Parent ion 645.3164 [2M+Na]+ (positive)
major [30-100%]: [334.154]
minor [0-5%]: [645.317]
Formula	C18H21N3O2
Instrument	Bruker timsTOF Pro 2
Collision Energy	20 eV
Ccs	262.3
